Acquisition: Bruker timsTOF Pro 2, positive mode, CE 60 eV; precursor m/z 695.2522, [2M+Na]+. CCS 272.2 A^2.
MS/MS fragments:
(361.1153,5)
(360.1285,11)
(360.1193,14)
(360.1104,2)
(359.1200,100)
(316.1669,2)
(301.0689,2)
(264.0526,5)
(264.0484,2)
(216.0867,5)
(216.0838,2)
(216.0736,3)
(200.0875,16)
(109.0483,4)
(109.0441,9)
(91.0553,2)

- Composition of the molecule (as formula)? C17H21FN2O2S
- Which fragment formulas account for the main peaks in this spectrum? 359.1200 C17H21FN2NaO2S+; 200.0875 C13H11FN+; 109.0441 C7H6F+
- Any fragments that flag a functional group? 109.0441 = fluorobenzyl
- Inferred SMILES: C(Nc1ccc(S(=O)(=O)N(CC)CC)cc1)c1ccccc1F
- What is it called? N,N-diethyl-4-{[(2-fluorophenyl)methyl]amino}benzene-1-sulfonamide
